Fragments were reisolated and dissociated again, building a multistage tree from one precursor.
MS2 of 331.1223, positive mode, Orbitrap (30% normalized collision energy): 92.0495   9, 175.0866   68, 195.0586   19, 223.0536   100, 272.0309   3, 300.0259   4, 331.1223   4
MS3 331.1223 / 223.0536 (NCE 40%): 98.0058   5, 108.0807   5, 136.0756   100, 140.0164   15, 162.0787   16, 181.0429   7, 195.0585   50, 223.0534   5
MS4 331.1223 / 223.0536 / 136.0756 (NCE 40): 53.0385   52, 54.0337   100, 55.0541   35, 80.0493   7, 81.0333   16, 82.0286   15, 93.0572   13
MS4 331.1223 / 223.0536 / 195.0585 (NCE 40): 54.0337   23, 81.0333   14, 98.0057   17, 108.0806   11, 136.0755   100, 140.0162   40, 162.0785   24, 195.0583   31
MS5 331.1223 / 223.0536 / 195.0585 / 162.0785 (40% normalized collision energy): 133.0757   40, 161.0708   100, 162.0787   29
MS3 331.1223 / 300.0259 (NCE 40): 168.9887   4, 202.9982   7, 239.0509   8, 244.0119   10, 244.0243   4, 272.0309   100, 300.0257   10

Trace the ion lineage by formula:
C16H19N4O2S+, minus C6H8N2 gives C10H11N2O2S+, minus CO gives C9H11N2OS+, minus HS gives C9H10N2O+
1. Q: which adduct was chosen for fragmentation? [M+H]+
2. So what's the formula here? C16H18N4O2S
3. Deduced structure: CCc1cc(=O)n2c(n1)SCC2CC(=O)NCc1ccncc1
